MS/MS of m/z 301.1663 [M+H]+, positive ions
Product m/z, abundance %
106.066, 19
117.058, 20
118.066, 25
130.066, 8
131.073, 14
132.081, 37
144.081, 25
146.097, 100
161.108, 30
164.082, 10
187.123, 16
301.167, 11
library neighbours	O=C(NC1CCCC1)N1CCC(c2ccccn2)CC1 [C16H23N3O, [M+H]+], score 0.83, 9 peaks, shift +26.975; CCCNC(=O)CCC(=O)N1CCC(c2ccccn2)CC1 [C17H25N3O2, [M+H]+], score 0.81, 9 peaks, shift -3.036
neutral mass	300.1586
formula	C16H20N4O2
rdbe	9
smiles	COCc1nc(O)cc(N2CCC(c3ccccn3)CC2)n1
instrument	Bruker timsTOF Pro 2
collision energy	40 eV
ccs	176.6
